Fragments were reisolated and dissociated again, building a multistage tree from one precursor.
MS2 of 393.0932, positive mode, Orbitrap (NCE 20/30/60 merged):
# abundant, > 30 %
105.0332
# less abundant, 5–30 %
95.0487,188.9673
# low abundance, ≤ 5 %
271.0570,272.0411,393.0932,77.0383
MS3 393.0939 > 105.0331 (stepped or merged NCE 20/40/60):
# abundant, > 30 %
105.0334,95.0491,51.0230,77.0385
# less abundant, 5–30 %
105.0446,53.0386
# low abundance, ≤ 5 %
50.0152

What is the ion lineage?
C18H21N2O4S2+ -(C11H16N2O3S2)-> C7H5O+
Determine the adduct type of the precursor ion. [M+H]+. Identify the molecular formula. C18H20N2O4S2. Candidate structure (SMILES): CS(=O)(=O)c1csc(C(=O)N2CCC(NC(=O)c3ccccc3)CC2)c1.
